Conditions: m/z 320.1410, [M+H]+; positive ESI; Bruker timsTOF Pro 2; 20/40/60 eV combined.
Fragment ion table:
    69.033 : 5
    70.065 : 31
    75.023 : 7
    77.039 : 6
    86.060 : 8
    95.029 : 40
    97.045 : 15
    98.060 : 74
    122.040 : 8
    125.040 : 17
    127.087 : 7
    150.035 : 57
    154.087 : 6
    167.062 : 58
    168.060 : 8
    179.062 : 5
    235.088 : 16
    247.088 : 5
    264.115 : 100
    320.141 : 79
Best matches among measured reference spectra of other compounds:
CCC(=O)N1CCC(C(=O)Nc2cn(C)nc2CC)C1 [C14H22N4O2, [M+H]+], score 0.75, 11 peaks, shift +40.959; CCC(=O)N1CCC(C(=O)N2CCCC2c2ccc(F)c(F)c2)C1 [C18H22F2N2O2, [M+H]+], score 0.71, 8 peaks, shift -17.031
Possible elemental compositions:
C9H18FN9OS (-0.6 ppm), C16H18FN3O3 (+1.6 ppm), C11H21N5O4S (+7.2 ppm), C11H24F3N3S2 (-8.3 ppm), C11H16F3N7O (-9.8 ppm); 44 CHNOPSFCl formulas within 10 ppm
What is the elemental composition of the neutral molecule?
C16H18FN3O3
Note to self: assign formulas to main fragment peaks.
264.115 C13H15FN3O2+, 167.062 C8H8FN2O+, 98.060 C5H8NO+
If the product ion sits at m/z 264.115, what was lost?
C3H4O
Functional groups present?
amide; benzene ring; pyrrolidine; aryl fluoride
Suggested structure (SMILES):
c1(COc2cccc(F)c2)noc(C2CCN(C(=O)CC)C2)n1
So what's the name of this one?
1-(3-{3-[(3-fluorophenoxy)methyl]-1,2,4-oxadiazol-5-yl}pyrrolidin-1-yl)propan-1-one
